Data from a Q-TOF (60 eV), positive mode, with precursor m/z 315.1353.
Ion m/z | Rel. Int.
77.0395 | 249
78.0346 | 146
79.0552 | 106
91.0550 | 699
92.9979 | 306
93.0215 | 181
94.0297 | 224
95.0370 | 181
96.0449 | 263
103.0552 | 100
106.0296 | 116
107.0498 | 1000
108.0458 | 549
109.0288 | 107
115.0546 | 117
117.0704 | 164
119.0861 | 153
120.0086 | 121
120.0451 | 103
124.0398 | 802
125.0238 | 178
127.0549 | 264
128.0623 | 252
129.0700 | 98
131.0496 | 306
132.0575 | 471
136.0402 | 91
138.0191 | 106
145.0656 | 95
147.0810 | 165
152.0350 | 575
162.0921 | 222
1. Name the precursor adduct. [M+H]+
2. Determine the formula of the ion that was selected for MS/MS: C17H19N2O4+
3. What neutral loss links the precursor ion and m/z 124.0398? C11H13NO2
4. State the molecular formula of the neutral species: C17H18N2O4
5. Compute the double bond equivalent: 10
6. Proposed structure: COc1cc(=O)[nH]cc1C(=O)N1CCCC1c1ccc(O)cc1
